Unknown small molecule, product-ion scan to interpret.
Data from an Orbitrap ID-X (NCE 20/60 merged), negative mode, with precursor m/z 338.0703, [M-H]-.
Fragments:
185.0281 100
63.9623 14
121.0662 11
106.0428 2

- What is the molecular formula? C15H17NO6S
- Resolved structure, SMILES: COc1ccc(S(=O)(=O)N(C)Cc2ccco2)c(CC(=O)O)c1
